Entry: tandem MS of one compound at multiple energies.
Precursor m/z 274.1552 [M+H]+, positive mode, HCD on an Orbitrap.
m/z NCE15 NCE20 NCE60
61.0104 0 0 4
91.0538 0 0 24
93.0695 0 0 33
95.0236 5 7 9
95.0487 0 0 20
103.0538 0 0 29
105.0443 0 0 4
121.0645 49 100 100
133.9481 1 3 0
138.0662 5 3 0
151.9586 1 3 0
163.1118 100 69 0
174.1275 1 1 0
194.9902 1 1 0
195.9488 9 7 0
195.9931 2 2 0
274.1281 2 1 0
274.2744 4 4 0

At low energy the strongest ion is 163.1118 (C11H15O+), but at high energy 121.0645 (C8H9O+) outgrows it.
1. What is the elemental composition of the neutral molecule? C15H19N3O2
2. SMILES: CC(C)Oc1ccc(C(C)NC(=O)c2cn[nH]c2)cc1
